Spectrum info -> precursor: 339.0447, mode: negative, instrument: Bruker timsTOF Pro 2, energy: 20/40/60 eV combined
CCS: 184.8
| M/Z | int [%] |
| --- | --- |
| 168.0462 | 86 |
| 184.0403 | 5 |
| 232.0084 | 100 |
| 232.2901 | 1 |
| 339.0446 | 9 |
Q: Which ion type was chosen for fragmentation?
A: [M-H]-
Q: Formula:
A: C17H12N2O4S
Q: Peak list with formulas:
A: 232.0084 C11H6NO3S-; 168.0462 C11H6NO-
Q: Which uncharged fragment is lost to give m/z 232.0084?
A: C6H5NO
Q: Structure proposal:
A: O=C1Nc2ccc(S(=O)(=O)Nc3ccccc3O)c3cccc1c23
